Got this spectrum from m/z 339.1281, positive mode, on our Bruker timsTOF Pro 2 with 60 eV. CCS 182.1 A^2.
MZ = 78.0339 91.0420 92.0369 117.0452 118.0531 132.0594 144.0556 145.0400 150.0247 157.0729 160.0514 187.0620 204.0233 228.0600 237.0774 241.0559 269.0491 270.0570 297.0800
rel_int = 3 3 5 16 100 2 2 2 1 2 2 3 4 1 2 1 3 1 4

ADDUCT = [M+H]+
FORMULA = C18H18N4OS
SMILES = C=CCN(C(=O)c1ccc2nccn2c1)c1nc2c(s1)CCCC2
